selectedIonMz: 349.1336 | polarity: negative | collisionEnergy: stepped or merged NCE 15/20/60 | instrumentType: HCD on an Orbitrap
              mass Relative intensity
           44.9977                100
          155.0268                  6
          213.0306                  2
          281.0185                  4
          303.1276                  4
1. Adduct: [M+HCOO]-
2. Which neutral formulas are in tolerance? C15H20N4OS (-1.3 ppm), C12H18F2N4O3 (+2.3 ppm), C17H21ClN2O (+3.8 ppm); 16 CHNOPSFCl formulas within 5 ppm
3. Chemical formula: C15H20N4OS
4. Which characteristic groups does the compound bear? urea, piperidine, thiophene, imidazole
5. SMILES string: O=C(NCc1cccs1)N1CCC(Cn2ccnc2)CC1
